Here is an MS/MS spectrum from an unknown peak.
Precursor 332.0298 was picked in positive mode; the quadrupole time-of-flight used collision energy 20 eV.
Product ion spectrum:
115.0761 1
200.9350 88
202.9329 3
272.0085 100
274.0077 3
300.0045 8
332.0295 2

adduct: [M+H]+
neutral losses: CH4O (methanol) to 300.0045
formula: C13H15BrFNO3
smiles: CCC(C)(NC(=O)c1cc(F)ccc1Br)C(=O)OC
